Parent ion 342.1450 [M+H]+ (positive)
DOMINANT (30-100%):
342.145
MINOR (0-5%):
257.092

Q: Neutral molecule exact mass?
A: 341.1376
Q: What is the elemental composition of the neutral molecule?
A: C18H19N3O4
Q: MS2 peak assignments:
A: 257.092 C14H13N2O3+
Q: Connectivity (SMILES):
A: CCC1NC(=O)N(c2ccc(Oc3ccc(C)c(OC)c3)nc2)C1=O
Q: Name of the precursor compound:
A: AUT1
Q: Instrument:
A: Orbitrap ID-X
Q: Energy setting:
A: NCE 20
